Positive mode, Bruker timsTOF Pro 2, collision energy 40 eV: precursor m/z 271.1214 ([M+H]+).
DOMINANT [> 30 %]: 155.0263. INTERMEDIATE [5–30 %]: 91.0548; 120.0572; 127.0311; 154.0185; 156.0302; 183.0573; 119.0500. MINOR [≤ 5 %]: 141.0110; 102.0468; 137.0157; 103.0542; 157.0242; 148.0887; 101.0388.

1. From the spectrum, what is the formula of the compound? C13H19ClN2O2
2. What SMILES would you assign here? CCOc1ccc(Cl)cc1CCNC(=O)CNC
